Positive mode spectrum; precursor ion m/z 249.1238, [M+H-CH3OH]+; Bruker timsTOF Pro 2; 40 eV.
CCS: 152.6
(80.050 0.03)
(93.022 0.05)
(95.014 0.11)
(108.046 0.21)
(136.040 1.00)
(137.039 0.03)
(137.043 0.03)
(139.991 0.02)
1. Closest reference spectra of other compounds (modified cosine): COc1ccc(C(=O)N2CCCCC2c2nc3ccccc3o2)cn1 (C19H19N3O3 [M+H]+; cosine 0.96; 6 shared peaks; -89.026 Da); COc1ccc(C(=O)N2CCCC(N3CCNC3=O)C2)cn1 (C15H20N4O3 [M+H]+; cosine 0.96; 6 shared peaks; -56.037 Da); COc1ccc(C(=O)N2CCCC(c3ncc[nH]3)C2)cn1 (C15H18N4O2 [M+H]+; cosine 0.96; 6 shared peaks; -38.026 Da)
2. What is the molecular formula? C14H20N2O4
3. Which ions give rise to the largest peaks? 136.040 C7H6NO2+; 108.046 C6H6NO+; 95.014 C5H3O2+; 93.022 C5H3NO+; 80.050 C5H6N+
4. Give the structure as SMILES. c1cc(OC)ncc1C(=O)N1CCOCC1CCOC
5. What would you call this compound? 3-(2-methoxyethyl)-4-(6-methoxypyridine-3-carbonyl)morpholine
